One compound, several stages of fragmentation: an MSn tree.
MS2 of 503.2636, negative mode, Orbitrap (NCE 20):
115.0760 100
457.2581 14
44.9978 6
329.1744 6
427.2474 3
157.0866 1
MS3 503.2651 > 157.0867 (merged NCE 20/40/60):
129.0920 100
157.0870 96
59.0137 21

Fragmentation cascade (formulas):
C28H39O8- -(C20H26O5)-> C8H13O3-
Which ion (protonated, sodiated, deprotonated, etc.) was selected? [M+HCOO]-
Empirical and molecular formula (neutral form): C27H38O6
Class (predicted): Steroids and steroid derivatives / Pregnane steroids
Structure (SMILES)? CC(C)(C)CC(=O)OCC(=O)C1(O)CCC2C3CCC4=CC(=O)C=CC4(C)C3C(O)CC21C
Which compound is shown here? prednisolone tebutate
